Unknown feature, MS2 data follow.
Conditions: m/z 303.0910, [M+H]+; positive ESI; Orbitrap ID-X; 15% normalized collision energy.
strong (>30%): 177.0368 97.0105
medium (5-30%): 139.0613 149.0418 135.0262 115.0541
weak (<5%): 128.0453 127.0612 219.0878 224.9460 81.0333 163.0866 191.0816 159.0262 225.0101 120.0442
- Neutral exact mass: 302.0837
- Give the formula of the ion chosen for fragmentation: C14H15N4O2S+
- Which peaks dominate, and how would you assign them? 177.0368 C10H9OS+, 139.0613 C5H7N4O+, 97.0105 C5H5S+
- formula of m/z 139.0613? C5H7N4O+
- what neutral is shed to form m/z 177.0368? C4H6N4O
- MolecularFormula: C14H14N4O2S
- Determine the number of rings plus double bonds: 10
- Moieties: amide, furan, thiophene
- Give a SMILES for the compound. c1csc(CN(Cc2ccoc2)C(=O)c2cn(C)nn2)c1
